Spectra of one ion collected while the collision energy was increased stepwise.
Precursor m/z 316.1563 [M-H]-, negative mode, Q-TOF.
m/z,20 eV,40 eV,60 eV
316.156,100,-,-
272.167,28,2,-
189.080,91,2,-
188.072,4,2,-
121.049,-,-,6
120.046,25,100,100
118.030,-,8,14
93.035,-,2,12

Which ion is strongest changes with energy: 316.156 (C18H22NO4-) at the low end, 120.046 (C7H6NO-) at the high end.
Which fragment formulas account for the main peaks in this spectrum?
272.167 C17H22NO2-, 189.080 C11H11NO2-, 120.046 C7H6NO-, 118.030 C7H4NO-, 93.035 C6H5O-
Proposed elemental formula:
C18H23NO4
Molecule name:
1-({[4-(cyclohexyloxy)phenyl]methyl}carbamoyl)cyclopropane-1-carboxylic acid
What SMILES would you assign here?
O=C(O)C1(C(=O)NCc2ccc(OC3CCCCC3)cc2)CC1
